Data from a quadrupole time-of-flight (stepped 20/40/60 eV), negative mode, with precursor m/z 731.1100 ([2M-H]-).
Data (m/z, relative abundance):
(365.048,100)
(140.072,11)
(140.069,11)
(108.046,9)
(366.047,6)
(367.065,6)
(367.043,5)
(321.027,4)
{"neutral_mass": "366.0579", "formula": "C16H19BrN2O3", "fragments": "140.072 C7H10NO2-, 108.046 C6H6NO-", "smiles": "CC1OC2(CCN(C(=O)Cc3ccc(Br)cc3)CC2)NC1=O", "name": "8-[2-(4-bromophenyl)acetyl]-2-methyl-1-oxa-4,8-diazaspiro[4.5]decan-3-one"}
